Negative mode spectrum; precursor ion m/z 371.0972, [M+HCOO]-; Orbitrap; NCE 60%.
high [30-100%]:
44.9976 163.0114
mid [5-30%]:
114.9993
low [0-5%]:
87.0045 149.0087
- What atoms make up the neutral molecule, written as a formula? C14H13F3N4O2
- Parent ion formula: C15H14F3N4O4-
- SMILES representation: O=C(Cc1cccnc1)NCCn1nc(C(F)(F)F)ccc1=O
